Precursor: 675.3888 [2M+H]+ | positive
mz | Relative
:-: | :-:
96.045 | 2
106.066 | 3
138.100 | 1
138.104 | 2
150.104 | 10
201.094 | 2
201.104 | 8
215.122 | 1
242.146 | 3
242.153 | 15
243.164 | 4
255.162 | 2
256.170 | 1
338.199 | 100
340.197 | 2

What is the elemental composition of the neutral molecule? C19H23N5O
Ion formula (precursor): C38H47N10O2+
Structure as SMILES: Cc1cc(CNc2ccc(Cc3nnc4n3CCCCC4)cc2)on1
MS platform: Bruker timsTOF Pro 2
CE: 60 eV
Collision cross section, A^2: 256.1
